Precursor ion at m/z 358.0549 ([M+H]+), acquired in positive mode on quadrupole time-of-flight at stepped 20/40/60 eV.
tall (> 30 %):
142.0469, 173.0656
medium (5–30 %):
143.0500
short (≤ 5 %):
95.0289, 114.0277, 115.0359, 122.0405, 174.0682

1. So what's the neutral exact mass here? 357.0482
2. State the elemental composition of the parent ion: C15H14F2NO5S+
3. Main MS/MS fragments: 142.0469 C7H6F2N+, 95.0289 C6H4F+
4. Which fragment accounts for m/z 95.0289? C6H4F+
5. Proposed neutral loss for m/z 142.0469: C8H8O5S
6. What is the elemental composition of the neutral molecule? C15H13F2NO5S
7. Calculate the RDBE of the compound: 9
8. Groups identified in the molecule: carboxylic acid, alcohol, aniline nitrogen, sulfonamide, benzene ring, aryl fluoride
9. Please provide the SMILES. O=C(O)c1cccc(S(=O)(=O)N(CCO)c2ccc(F)cc2F)c1
